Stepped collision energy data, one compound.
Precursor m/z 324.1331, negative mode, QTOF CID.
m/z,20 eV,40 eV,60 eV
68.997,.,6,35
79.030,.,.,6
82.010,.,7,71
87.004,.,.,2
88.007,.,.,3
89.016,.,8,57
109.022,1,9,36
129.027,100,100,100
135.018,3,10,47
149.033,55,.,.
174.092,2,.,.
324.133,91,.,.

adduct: [M-H]-
fragments: 149.033 C5H4F3N2-, 135.018 C4H2F3N2-, 129.027 C5H3F2N2-, 68.997 CF3-
formula: C16H18F3N3O
smiles: N(C(=O)Cn1ccc(C(F)(F)F)n1)C(C)CCc1ccccc1
